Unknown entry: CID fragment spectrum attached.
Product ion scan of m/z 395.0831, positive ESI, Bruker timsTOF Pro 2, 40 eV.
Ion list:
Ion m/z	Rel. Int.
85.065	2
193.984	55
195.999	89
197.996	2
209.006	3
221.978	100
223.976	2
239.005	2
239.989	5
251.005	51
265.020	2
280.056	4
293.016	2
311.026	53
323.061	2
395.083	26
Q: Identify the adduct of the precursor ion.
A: [M+H]+
Q: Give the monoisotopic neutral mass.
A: 394.0754
Q: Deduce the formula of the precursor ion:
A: C18H20ClN2O4S+
Q: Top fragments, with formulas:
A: 221.978 C10H5ClNOS+, 195.999 C9H7ClNS+, 193.984 C9H5ClNS+
Q: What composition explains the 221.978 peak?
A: C10H5ClNOS+
Q: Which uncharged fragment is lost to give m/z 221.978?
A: C8H15NO3
Q: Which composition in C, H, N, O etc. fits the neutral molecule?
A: C18H19ClN2O4S
Q: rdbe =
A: 10
Q: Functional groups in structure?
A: carboxylic acid, amide, benzene ring, thiazole, aryl chloride
Q: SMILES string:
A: c1ccc(Cl)c(-c2ncc(C(=O)N(CCC(=O)O)C3CCOCC3)s2)c1
